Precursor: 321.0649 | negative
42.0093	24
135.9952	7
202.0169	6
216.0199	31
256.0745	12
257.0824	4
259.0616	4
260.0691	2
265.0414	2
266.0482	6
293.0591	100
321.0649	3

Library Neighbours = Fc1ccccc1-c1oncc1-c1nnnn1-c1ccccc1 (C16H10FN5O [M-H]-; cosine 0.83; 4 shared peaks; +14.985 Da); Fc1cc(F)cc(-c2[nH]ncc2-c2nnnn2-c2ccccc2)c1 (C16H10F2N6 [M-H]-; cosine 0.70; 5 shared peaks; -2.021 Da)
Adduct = [M-H]-
Formula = C16H11ClN6
Smiles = Clc1ccccc1-c1[nH]ncc1-c1nnnn1-c1ccccc1
Instrument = Orbitrap ID-X
Collision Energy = NCE 30%
